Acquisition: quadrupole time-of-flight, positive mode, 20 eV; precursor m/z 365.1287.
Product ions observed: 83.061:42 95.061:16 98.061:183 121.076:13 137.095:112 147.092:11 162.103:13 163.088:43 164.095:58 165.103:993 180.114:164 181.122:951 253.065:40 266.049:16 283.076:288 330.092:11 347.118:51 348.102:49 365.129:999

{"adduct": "[M+H]+", "neutral_mass": "364.1205", "precursor_ion": "C16H21N4O4S+", "formula": "C16H20N4O4S", "smiles": "Cn1cc(C2OCCCC2NS(=O)(=O)c2cccc(C(N)=O)c2)cn1"}
